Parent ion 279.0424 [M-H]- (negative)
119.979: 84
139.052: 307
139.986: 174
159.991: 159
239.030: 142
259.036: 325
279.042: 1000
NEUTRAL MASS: 280.0493
FORMULA: C10H11F3N2O2S
NEUTRAL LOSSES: FH (hydrogen fluoride) to 259.036
RDBE: 5
GROUPS: amide; thiazole; trifluoromethyl
SMILES: Cc1nc(NC(=O)C2CCCO2)sc1C(F)(F)F
INSTRUMENT: Bruker timsTOF Pro 2
COLLISION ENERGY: stepped 20/40/60 eV
CCS: 156.5
